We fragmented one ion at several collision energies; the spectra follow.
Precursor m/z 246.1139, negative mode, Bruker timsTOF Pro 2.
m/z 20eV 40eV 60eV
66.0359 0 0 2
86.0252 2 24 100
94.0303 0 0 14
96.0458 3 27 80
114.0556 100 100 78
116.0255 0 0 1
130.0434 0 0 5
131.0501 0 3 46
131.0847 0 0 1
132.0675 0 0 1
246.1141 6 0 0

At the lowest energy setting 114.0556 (C5H8NO2-) is the base peak; at the highest, 86.0252 (C3H4NO2-) is.
{"adduct": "[M-H]-", "fragments": "131.0501 C9H7O-, 114.0556 C5H8NO2-, 96.0458 C5H6NO-, 94.0303 C5H4NO-, 86.0252 C3H4NO2-", "formula": "C14H17NO3", "smiles": "Cc1ccc(CC(=O)NC2(C(=O)O)CCC2)cc1"}
